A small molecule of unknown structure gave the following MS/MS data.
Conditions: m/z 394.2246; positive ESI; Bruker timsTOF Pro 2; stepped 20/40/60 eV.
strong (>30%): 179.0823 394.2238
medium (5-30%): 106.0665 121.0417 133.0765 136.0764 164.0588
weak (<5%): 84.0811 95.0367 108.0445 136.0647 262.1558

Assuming [M+H]+, what neutral mass results? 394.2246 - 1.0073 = 393.2173 Da.
formula_candidates=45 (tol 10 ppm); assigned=C22H27N5O2; error=+2.2 ppm; rdbe=12
What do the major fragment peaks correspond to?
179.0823 C9H11N2O2+, loss of C13H17N3
136.0764 C8H10NO+, loss of C14H18N4O
133.0765 C8H9N2+, loss of C14H19N3O2
106.0665 C7H8N+, loss of C15H20N4O2
84.0811 C5H10N+, loss of C17H18N4O2; tetrahydropyridinium (piperidine type)
Candidate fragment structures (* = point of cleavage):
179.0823 *C(=O)NC(C)c1ccncc1OC
136.0764 *C(C)c1ccncc1OC
133.0765 *n1c(C)nc2ccccc21
106.0665 *c1cnccc1C(*)C
Note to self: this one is c1ccc2nc(C)n(C3CCN(C(=O)NC(C)c4ccncc4OC)CC3)c2c1, C22H27N5O2.
